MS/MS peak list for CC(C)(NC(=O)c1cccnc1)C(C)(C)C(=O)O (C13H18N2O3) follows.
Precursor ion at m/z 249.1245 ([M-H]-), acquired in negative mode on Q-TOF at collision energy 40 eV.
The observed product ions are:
s [>30%]: 121.0409 [C6H5N2O-]
m [5-30%]: 87.0451 [C4H7O2-],78.0351 [C5H4N-]
w [<5%]: 120.0431
